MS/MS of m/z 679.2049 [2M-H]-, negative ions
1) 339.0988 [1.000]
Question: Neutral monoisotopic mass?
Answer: 340.1059
Question: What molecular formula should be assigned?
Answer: C18H16N2O5
Question: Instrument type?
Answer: Bruker timsTOF Pro 2
Question: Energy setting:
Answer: 20 eV
Question: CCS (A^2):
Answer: 240.7
